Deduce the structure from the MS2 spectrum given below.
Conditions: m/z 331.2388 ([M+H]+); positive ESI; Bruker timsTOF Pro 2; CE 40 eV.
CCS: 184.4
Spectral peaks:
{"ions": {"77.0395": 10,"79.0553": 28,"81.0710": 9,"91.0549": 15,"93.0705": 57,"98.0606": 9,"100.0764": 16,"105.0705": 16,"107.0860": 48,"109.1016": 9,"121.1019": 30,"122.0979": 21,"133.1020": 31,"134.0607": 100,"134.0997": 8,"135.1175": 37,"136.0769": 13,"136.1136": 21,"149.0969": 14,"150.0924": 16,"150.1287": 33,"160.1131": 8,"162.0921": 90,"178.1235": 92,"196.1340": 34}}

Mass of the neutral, [M+H]+ basis: 331.2388 - 1.0073 = 330.2315 Da
At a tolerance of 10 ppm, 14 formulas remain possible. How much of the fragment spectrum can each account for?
C13H30N8S +0.3 ppm, 65%
C20H30N2O2 +2.4 ppm, 99%
C15H31ClN6 +5.0 ppm, 85%
C13H27FN8O +7.1 ppm, 73%
C15H28F2N6 -8.6 ppm, 60%
Second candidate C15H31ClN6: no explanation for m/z 100.0764. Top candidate C20H30N2O2: C5H10NO+.
The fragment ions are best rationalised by C20H30N2O2 (delta +2.4 ppm, RDBE 7).
Fragment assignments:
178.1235 C11H16NO+, loss of C9H15NO
162.0921 C10H12NO+, loss of C10H19NO
134.0607 C8H8NO+, loss of C12H23NO
107.0860 C8H11+, loss of C12H20N2O2
93.0705 C7H9+, loss of C13H22N2O2
Which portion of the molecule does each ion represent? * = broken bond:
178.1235 *C(=O)N1CCC2(CCC(*)CC2)CC1
162.0921 *C(=O)c1ccn(C)c1C1CCC1
Identified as 3-(2-cyclobutyl-1-methyl-1H-pyrrole-3-carbonyl)-3-azaspiro[5.5]undecan-9-ol (C20H30N2O2); SMILES: c1cn(C)c(C2CCC2)c1C(=O)N1CCC2(CCC(O)CC2)CC1
